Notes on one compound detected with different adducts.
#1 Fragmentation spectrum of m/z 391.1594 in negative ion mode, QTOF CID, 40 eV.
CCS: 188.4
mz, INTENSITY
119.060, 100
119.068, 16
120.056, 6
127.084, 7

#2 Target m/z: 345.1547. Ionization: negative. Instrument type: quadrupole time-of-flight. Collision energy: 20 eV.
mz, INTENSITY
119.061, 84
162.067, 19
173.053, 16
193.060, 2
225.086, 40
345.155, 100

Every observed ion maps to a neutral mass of 346.1612 from 391.1594 as [M+HCOO]-, 346.1620 from 345.1547 as [M-H]-.
{"formula": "C15H21F3N4O2", "fragments": "from the [M+HCOO]- precursor, 120.056 C6H6N3-, 119.068 C6H9F2-, 119.060 C7H7N2-", "smiles": "C1CCc2cn[nH]c2C1NC(=O)N1CCC(OC)(C(F)(F)F)CC1"}
